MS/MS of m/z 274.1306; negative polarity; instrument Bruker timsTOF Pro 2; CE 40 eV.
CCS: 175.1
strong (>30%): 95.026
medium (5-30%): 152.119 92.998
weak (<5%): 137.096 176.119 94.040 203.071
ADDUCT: [M-H]-
FORMULA: C13H17N5O2
RDBE: 8
SMILES: CC(C)Cc1cc(NC(=O)c2ccc(=O)[nH]n2)n(C)n1
